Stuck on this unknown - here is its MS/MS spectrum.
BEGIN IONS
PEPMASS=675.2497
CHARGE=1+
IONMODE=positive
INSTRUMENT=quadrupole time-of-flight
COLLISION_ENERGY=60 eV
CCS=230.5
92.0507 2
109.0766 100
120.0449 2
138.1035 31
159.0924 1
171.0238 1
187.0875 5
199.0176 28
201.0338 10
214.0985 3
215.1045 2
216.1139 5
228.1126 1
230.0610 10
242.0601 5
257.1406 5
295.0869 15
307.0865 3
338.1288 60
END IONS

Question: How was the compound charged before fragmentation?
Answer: [2M+H]+
Question: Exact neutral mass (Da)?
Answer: 337.1209
Question: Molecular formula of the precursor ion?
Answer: C28H39N10O6S2+
Question: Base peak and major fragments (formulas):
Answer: 257.1406 C14H17N4O+, 138.1035 C7H12N3+, 109.0766 C6H9N2+
Question: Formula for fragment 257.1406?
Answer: C14H17N4O+
Question: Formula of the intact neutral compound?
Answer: C14H19N5O3S
Question: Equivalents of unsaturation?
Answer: 8
Question: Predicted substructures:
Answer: amide, sulfonamide, pyridine, pyrazole
Question: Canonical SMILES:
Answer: Cc1ncc(S(N)(=O)=O)cc1C(=O)N(C)Cc1cnn(C)c1C
